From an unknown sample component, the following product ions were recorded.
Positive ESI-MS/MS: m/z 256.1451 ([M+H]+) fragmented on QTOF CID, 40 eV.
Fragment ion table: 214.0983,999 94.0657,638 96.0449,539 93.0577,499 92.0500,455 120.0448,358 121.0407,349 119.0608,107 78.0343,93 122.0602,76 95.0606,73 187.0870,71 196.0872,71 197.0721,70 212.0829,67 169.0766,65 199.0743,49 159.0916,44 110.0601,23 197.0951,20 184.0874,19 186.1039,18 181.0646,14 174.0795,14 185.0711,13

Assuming [M+H]+, what neutral mass results? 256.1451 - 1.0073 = 255.1378 Da.
Note: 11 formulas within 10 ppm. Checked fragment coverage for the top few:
C15H17N3O +2.6 ppm, 100%
C13H22NO2P -3.9 ppm, 89%
C14H22ClNO -4.6 ppm, 73%
C8H14FN9 +8.6 ppm, 72%
Fragments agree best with C15H17N3O, which has 9 rings plus double bonds and a +2.6 ppm error.
Sub-formulas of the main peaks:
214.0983 C12H12N3O+, loss of propene (C3H6)
120.0448 C7H6NO+, loss of C8H12N2
94.0657 C6H8N+, loss of C9H10N2O
93.0577 C6H7N+, loss of C9H11N2O
92.0500 C6H6N+, loss of C9H12N2O
Portions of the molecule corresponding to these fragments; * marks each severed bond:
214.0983 *N(C(=O)c1cncc(C)c1)c1cccnc1
120.0448 *C(=O)c1cncc(C)c1
94.0657 *c1cncc(C)c1
93.0577 *c1cncc(C)c1
Correct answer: c1cncc(N(C(=O)c2cncc(C)c2)C(C)C)c1 with formula C15H17N3O
